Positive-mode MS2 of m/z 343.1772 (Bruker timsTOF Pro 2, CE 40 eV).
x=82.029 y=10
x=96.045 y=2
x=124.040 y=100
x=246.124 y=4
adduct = [M+H]+
formula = C18H22N4O3
precursor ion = C18H23N4O3+
fragments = 246.124 C13H16N3O2+; 124.040 C6H6NO2+; 82.029 C4H4NO+
smiles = Cc1nc(C(=O)N2CC3CCCC3(c3nnc(C4CC4)o3)C2)c(C)o1
